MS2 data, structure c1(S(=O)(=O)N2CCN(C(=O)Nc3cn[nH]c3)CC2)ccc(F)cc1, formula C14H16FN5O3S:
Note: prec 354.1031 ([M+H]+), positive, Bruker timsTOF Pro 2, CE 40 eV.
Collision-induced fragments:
abundant, > 30 %: 85.077 [C4H9N2+], 86.084 [C4H10N2+], 95.030 [C6H4F+], 158.992 [C6H4FO2S+], 245.076 [C10H14FN2O2S+]
less abundant, 5–30 %: 82.041, 110.036, 123.036, 142.997 [C6H4FOS+], 271.056 [C11H12FN2O3S+]
low abundance, ≤ 5 %: 75.024, 111.056 [C5H7N2O+], 112.064, 113.040, 127.062
